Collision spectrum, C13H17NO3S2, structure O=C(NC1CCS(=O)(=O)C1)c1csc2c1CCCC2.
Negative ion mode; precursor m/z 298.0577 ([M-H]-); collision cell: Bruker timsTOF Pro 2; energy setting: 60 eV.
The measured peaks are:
ProductMz & RelativeIntensity \\
63.963 & 53 \\
78.986 & 35 \\
80.980 & 4 \\
82.997 & 7 \\
109.011 & 20 \\
111.027 & 3 \\
137.043 & 100 \\
CCS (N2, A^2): 171.2
